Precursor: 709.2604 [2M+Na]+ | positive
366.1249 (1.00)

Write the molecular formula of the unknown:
C18H21N3O2S
What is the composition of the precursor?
C36H42N6NaO4S2+
Give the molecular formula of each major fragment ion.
366.1249 C18H21N3NaO2S+
Instrument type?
Bruker timsTOF Pro 2
Which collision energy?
60 eV
Collision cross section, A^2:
273.5
